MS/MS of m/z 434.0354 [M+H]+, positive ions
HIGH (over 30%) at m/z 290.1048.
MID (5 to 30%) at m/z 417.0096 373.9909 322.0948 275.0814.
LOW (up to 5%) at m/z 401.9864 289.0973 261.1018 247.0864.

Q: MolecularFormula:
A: C18H16IN3O2
Q: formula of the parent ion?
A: C18H17IN3O2+
Q: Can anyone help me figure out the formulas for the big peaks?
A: 417.0096 C18H14IN2O2+; 373.9909 C16H11IN2O+; 290.1048 C18H14N2O2+
Q: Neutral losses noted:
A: H3N (ammonia) to 417.0096
Q: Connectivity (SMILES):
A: COc1cccc(Nc2c(C(N)=O)cnc3c(C)cc(I)cc23)c1
Q: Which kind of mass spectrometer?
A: Orbitrap ID-X
Q: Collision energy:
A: NCE 45
